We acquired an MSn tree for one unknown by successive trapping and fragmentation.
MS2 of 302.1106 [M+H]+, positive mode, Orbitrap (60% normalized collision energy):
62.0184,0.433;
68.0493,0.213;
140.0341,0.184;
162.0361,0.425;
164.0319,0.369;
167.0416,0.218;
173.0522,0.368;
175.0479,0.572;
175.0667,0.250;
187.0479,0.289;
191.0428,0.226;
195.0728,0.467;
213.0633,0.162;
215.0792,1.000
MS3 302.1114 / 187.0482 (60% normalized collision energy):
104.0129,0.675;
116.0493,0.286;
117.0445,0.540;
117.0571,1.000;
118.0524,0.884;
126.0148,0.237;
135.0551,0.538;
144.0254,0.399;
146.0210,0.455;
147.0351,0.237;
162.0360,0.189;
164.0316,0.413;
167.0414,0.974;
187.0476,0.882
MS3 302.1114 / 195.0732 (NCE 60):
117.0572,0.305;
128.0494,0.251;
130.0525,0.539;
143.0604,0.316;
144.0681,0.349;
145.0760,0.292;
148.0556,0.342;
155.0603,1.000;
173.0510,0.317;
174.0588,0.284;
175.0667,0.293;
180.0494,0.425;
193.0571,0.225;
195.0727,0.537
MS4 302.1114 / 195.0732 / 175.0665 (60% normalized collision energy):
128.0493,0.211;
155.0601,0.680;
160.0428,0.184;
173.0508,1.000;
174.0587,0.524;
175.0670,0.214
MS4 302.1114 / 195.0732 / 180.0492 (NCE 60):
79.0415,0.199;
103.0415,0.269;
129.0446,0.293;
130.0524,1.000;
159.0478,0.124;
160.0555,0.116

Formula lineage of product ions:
C13H15F3N3O2+, minus C5H9NO2 gives C8H6F3N2+
C13H15F3N3O2+, minus C3H6FNO2 gives C10H9F2N2+, minus FH gives C10H8FN2+
C13H15F3N3O2+, minus C3H6FNO2 gives C10H9F2N2+, minus CH3 gives C9H6F2N2+
{"formula": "C13H14F3N3O2", "smiles": "O=C1OCCN1C1CCN(c2cccc(C(F)(F)F)n2)C1"}
